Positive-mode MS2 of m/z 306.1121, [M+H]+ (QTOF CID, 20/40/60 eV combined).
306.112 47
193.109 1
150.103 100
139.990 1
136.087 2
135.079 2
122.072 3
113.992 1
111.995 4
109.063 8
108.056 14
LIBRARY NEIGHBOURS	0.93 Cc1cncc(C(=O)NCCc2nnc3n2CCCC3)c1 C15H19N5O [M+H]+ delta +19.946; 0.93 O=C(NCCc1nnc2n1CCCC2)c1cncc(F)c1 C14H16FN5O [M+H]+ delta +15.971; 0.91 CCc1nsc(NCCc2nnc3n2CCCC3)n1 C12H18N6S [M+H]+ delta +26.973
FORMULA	C14H16ClN5O
SMILES	O=C(NCCc1nnc2n1CCCC2)c1ccc(Cl)cn1
